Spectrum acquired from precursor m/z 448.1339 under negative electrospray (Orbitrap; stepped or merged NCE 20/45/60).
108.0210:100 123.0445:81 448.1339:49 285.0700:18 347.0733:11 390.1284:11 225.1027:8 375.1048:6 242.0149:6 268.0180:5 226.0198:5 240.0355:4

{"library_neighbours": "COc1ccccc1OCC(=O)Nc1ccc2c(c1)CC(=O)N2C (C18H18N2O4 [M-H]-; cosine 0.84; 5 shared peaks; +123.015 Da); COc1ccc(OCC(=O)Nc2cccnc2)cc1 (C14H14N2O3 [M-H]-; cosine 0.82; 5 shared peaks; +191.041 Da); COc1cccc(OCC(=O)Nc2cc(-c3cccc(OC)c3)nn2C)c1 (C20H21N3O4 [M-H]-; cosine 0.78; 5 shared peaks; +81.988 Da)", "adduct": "[M-H]-", "neutral_mass": "449.1409", "formula": "C24H23N3O4S", "fragments": "390.1284 C22H20N3O2S-, 285.0700 C15H13N2O2S-, 268.0180 C13H6N3O2S-, 225.1027 C14H13N2O-, 123.0445 C7H7O2-", "smiles": "COc1ccccc1OCC(=O)Nc1ccc2c(c1)Sc1ncccc1C(=O)N2C(C)C"}
